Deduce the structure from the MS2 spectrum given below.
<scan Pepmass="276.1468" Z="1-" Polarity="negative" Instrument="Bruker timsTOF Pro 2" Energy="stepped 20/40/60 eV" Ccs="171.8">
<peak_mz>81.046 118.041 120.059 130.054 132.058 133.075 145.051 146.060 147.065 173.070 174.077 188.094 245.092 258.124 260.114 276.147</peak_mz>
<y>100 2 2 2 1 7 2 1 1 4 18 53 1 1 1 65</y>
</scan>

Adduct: [M-H]-
Neutral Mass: 277.1539
Precursor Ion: C13H18N5O2-
Formula: C13H19N5O2
Rdbe: 7
Smiles: COCC(C)(O)CNc1ccc(-n2ccc(C)n2)nn1
